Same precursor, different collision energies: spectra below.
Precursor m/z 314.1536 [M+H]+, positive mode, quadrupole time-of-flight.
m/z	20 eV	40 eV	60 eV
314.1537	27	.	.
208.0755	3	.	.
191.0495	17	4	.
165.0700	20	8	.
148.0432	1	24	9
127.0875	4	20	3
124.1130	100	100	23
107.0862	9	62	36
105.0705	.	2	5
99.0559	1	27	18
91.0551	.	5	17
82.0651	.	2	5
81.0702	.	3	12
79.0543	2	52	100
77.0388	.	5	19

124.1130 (C8H14N+) dominates at low energy and 79.0543 (C6H7+) at high energy.
fragments: 148.0432 C5H10NO2S+; 127.0875 C6H11N2O+; 124.1130 C8H14N+; 107.0862 C8H11+; 99.0559 C4H7N2O+; 91.0551 C7H7+; 81.0702 C6H9+; 79.0543 C6H7+
formula: C14H23N3O3S
smiles: O=C(NCCN1CCCS1(=O)=O)NC1C2C3CCC(C3)C12
name: 1-[2-(1,1-dioxo-1lambda6,2-thiazolidin-2-yl)ethyl]-3-{tricyclo[3.2.1.0,2,4]octan-3-yl}urea
